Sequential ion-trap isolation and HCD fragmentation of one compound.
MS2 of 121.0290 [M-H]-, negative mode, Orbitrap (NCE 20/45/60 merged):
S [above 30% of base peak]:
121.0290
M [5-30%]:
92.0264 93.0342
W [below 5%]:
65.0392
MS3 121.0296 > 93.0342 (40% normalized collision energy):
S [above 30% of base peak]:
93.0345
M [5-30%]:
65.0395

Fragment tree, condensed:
C7H5O2- -(CO)-> C6H5O-
FORMULA	C7H6O2
CLASS	Carbonyl compounds
SMILES	O=Cc1cccc(O)c1
NAME	3-hydroxybenzaldehyde
